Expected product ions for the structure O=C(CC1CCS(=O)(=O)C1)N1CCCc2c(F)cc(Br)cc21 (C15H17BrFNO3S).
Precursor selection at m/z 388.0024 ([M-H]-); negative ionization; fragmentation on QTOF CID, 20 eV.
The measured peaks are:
| mass/charge | Int. | Ion |
| ---: | ---: | ---: |
| 78.9197 | 2 | Br- |
| 78.9858 | 10 | CH3O2S- |
| 159.0121 | 100 | C6H7O3S- |
| 227.9827 | 59 | C9H8BrFN- |
| 290.0203 | 2 |  |
